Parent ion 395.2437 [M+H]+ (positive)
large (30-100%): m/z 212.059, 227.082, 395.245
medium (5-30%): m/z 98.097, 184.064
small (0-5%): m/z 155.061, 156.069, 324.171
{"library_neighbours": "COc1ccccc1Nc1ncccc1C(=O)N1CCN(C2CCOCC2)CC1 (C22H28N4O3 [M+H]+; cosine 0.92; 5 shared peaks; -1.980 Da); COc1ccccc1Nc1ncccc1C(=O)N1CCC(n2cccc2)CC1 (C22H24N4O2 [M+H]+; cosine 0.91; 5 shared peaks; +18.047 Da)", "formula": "C23H30N4O2", "precursor_ion": "C23H31N4O2+", "fragments": "227.082 C13H11N2O2+; 212.059 C12H8N2O2+; 184.064 C11H8N2O+", "smiles": "COc1ccccc1Nc1ncccc1C(=O)N1CCCC(N2CCCC2)CC1", "instrument": "Bruker timsTOF Pro 2", "collision_energy": "stepped 20/40/60 eV", "ccs": "188.7"}
